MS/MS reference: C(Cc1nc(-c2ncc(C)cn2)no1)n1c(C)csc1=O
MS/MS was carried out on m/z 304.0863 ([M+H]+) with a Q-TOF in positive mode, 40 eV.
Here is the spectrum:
+++ (30-100%): 135.067 [C6H7N4+] / 189.078 [C9H9N4O+]
++ (5-30%): 93.045 [C5H5N2+]
+ (0-5%): 136.051
